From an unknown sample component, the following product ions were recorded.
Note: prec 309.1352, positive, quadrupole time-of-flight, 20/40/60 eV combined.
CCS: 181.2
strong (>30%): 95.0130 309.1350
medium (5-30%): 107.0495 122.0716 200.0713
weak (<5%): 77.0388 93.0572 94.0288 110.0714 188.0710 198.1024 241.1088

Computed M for [M+H]+: 309.1352 - 1.0073 = 308.1279
Formula: C17H16N4O2, +1.9 ppm, RDBE 12 (one of 37 candidates at 10 ppm).
Main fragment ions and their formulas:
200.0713 C12H10NO2+, loss of C5H7N3
188.0710 C11H10NO2+, loss of C6H7N3
122.0716 C6H8N3+, loss of C11H9NO2
110.0714 C5H8N3+, loss of C12H9NO2
95.0130 C5H3O2+, loss of C12H14N4
Portions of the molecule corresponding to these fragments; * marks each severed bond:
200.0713 *Cc1ccc(NC(=O)c2ccco2)cc1
188.0710 *c1ccc(NC(=O)c2ccco2)cc1
122.0716 *Cc1nnc2n1CCC2
110.0714 *c1nnc2n1CCC2
Matched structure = N-[4-({5H,6H,7H-pyrrolo[2,1-c][1,2,4]triazol-3-yl}methyl)phenyl]furan-2-carboxamide, C17H16N4O2, O=C(Nc1ccc(Cc2nnc3n2CCC3)cc1)c1ccco1
